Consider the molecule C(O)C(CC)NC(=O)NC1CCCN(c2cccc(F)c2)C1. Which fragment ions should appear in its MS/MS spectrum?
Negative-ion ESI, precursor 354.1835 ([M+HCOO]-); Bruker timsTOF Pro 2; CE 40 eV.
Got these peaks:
114.056	100
150.072	26
152.086	18
152.092	7
177.081	7
261.125	4
290.164	5
